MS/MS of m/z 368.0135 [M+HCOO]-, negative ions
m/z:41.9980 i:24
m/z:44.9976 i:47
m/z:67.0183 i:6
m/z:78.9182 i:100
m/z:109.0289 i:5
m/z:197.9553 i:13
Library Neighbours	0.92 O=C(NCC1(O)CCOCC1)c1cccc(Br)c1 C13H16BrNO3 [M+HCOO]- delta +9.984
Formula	C14H14BrNO3
Diagnostic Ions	78.9182 = bromide; 41.9980 = cyanate
Groups	amide, alcohol, benzene ring, furan, aryl bromide
Smiles	O=C(NCCC(O)c1ccoc1)c1cccc(Br)c1
Instrument	Orbitrap ID-X
Collision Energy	60% (normalized)
